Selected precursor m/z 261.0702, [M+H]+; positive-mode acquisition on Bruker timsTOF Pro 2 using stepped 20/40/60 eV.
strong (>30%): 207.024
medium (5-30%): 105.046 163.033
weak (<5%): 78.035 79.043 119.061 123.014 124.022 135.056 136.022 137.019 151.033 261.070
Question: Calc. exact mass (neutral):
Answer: 260.0619
Question: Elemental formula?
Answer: C13H12N2O2S
Question: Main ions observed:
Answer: 207.024 C9H7N2O2S+; 163.033 C8H7N2S+; 79.043 C5H5N+
Question: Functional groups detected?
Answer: ester, pyridine, thiazole
Question: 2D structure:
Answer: C=CC(C)OC(=O)c1cnc(-c2ccncc2)s1
